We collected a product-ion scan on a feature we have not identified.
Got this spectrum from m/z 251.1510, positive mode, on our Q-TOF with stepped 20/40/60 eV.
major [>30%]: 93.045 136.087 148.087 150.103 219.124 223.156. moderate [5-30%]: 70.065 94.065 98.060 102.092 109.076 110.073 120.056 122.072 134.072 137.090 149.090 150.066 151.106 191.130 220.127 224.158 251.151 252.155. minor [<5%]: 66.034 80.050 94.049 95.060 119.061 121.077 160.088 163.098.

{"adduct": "[M+H]+", "neutral_losses": "CH4O (methanol) to 219.124", "formula": "C12H18N4O2", "rdbe": "6", "groups": "lactam, methoxy, piperazine, pyrimidine", "smiles": "COCCN1CCN(c2nccc(C)n2)CC1=O", "name": "1-(2-methoxyethyl)-4-(4-methylpyrimidin-2-yl)piperazin-2-one"}
